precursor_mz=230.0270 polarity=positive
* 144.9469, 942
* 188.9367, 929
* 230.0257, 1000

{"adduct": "[M+H-H2O]+", "formula": "C12H9NO3S", "precursor_ion": "C12H8NO2S+", "instrument": "Orbitrap ID-X", "collision_energy": "NCE 20"}
